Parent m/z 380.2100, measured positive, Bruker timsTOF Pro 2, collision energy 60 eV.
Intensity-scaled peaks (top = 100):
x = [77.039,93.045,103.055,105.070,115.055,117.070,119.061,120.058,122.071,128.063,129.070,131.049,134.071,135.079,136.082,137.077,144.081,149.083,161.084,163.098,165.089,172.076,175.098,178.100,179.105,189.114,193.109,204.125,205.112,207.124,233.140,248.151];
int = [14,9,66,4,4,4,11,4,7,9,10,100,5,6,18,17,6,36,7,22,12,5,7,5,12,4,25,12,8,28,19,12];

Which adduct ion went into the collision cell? [M+H]+. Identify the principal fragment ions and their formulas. 149.083 C7H9N4+; 131.049 C9H7O+; 103.055 C8H7+. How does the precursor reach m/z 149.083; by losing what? C14H17NO2. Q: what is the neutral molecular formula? C21H25N5O2. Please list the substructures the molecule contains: amide; benzene ring; piperazine; morpholine; pyrimidine. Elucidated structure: O=C(C1Cc2ccccc21)N1CCN(c2cc(N3CCOCC3)ncn2)CC1.
